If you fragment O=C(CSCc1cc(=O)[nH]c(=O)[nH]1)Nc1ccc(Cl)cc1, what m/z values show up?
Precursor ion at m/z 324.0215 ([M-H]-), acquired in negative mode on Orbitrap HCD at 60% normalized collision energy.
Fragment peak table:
strong (>30%): 41.9980 [CNO-] 125.0349 164.9978
medium (5-30%): 82.0295 94.0293 95.0245 [C4H3N2O-] 120.0085 126.0110 [C6H5ClN-] 135.0193 154.9913 155.9992 162.0010 169.9829 [C7H5ClNS-] 247.0269
